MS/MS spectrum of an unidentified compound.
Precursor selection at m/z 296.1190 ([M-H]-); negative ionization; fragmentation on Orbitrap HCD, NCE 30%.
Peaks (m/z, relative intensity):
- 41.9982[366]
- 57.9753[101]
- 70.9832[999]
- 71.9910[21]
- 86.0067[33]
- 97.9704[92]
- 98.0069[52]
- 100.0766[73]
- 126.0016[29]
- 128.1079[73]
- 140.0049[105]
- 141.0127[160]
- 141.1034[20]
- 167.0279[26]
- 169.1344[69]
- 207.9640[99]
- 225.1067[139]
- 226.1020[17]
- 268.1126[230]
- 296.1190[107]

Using [M-H]-, the arithmetic 296.1190 + 1.0073 gives 297.1263 Da for M.
Q: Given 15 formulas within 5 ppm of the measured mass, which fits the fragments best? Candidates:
C12H19N5O2S +1.1 ppm, 96%
C9H20FN5O3S -2.7 ppm, 95%
C7H20ClN9S +4.0 ppm, 67%
C10H24N3O3PS -4.5 ppm, 87%
Of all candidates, C12H19N5O2S explains the product ions best (+1.1 ppm, RDBE 6).
Annotated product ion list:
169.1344 C9H17N2O-, loss of C3HN3OS
128.1079 C7H14NO-, loss of C5H4N4OS
100.0766 C5H10NO-, loss of C7H8N4OS
41.9982 CNO-, loss of C11H18N4OS; cyanate
What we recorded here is 4-(2,2-dimethylpropanoyl)-N-(1,2,3-thiadiazol-5-yl)piperazine-1-carboxamide, with formula C12H19N5O2S and SMILES CC(C)(C)C(=O)N1CCN(C(=O)Nc2cnns2)CC1.
